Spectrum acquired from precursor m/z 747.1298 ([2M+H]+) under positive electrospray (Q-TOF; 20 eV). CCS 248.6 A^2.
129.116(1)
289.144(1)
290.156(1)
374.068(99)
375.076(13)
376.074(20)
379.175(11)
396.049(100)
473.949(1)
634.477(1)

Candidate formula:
C16H14F3NO4S
What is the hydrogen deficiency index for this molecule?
9
Which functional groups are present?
ester, amide, methoxy, benzene ring, thiophene, trifluoromethyl
Compound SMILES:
COC(=O)c1ccc(NC(=O)Cc2ccsc2)c(OCC(F)(F)F)c1
